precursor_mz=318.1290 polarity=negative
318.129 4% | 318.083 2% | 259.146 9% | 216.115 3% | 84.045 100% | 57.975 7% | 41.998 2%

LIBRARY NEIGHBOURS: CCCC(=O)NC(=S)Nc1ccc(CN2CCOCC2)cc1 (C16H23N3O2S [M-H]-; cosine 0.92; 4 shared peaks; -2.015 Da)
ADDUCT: [M-H]-
CANDIDATE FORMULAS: C14H26NO3PS (-2.6 ppm), C16H21N3O2S (+2.6 ppm), C14H23FNO4P (+4.4 ppm); 21 CHNOPSFCl formulas within 5 ppm
FORMULA: C16H21N3O2S
PRECURSOR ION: C16H20N3O2S-
SMILES: CCN(CC)C(=O)c1cccc(NC(=S)NC(=O)C2CC2)c1
INSTRUMENT: Orbitrap ID-X
COLLISION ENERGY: NCE 20
